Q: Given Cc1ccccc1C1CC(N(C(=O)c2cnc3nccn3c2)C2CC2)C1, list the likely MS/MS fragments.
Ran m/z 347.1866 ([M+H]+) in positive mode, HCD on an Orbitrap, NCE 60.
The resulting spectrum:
148.051:100[C7H6N3O+] 162.066:68 105.070:46[C8H9+] 120.056:44[C6H6N3+] 130.078:34[C10H10+] 117.070:26[C9H9+] 201.077:24[C10H9N4O+] 91.054:21[C7H7+] 160.087:19 158.071:18 119.048:17[C6H5N3+] 134.071:16 96.056:15 145.101:12[C11H13+] 133.076:12 129.070:11[C10H9+]
